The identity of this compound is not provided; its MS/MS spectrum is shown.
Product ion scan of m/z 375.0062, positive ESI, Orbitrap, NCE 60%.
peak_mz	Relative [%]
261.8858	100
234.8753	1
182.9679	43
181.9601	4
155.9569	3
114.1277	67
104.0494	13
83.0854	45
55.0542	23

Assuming [M+H]+, what neutral mass results? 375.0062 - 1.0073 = 373.9989 Da.
The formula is C14H20Br2N2 (-1.1 ppm, RDBE 5).
Interpretation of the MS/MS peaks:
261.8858 C7H6Br2N+, loss of C7H15N
182.9679 C7H6BrN+, loss of C7H15BrN
181.9601 C7H5BrN+, loss of C7H16BrN
114.1277 C7H16N+, loss of C7H5Br2N
83.0854 C6H11+, loss of C8H10Br2N2
55.0542 C4H7+, loss of C10H14Br2N2
Annotated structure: bromhexine (C14H20Br2N2), CN(Cc1cc(Br)cc(Br)c1N)C1CCCCC1
What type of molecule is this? Phenylmethylamines
